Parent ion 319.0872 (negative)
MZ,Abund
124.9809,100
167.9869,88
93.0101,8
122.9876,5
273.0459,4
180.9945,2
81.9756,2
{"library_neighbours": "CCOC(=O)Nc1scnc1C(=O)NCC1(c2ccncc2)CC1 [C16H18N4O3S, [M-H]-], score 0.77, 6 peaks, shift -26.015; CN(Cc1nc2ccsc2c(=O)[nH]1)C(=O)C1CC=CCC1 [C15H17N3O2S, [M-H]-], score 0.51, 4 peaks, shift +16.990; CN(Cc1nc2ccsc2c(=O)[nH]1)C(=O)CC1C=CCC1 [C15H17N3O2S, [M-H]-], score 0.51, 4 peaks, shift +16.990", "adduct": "[M-H]-", "candidate_formulas": "C14H16N4O3S (+0.5 ppm), C9H19F2N2O6P (-1.3 ppm), C10H20F3N2O2PS (+3.0 ppm), C16H17ClF4 (-3.2 ppm), C7H16F3N6O3P (-9.0 ppm); 72 CHNOPSFCl formulas within 10 ppm", "formula": "C14H16N4O3S", "fragments": "273.0459 C12H9N4O2S-, 167.9869 C5H2N3O2S-, 124.9809 C4HN2OS-", "groups": "amide, carbamate, pyridine, thiazole", "smiles": "C(=O)(NCCc1cccnc1)c1ncsc1NC(=O)OCC", "instrument": "Bruker timsTOF Pro 2", "collision_energy": "40 eV", "ccs": "173.3"}
